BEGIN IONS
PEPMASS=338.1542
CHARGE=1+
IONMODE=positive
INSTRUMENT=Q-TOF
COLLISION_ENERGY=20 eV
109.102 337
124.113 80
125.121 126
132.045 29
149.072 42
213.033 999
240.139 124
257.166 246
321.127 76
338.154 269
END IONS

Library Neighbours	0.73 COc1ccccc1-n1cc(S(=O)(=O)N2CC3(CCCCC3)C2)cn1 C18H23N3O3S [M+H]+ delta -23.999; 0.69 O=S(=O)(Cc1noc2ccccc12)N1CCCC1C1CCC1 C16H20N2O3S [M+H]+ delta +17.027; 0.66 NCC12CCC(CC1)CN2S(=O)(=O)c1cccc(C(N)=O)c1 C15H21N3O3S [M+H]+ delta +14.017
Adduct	[M+H]+
Neutral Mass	337.1460
Formula	C16H23N3O3S
Fragments	321.127 C16H21N2O3S+; 125.121 C8H15N+; 124.113 C8H14N+; 109.102 C8H13+
Smiles	NC1(CNS(=O)(=O)Cc2noc3ccccc23)CCCCCC1
